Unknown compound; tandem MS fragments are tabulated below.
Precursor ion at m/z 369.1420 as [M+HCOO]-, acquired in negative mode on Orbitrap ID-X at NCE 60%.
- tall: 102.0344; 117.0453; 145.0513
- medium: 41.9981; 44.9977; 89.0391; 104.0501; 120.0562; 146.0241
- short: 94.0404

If [M+HCOO]- is correct, the neutral compound is 369.1420 - 44.9982 = 324.1438 Da.
20 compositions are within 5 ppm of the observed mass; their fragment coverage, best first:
C14H20N4O5 +1.3 ppm, 100%
C15H24N4S2 -1.4 ppm, 100%
C15H16N8O -2.8 ppm, 100%
C10H16F4N8 +1.2 ppm, 86%
Fragment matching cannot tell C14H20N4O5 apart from C15H16N8O; the correct formula is C15H16N8O (-2.8 ppm, RDBE 12).
Main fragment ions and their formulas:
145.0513 C7H5N4-, loss of C9H12N4O3
120.0562 C6H6N3-, loss of C10H11N5O3
41.9981 CNO-, loss of C15H17N7O2; cyanate
Pieces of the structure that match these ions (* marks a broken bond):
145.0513 *n1nnc(-c2ccccc2)n1
120.0562 *C1CCc2ncnn2C1
Assigned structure O=C(Cn1nnc(-c2ccccc2)n1)NC1CCc2ncnn2C1; molecular formula C15H16N8O.
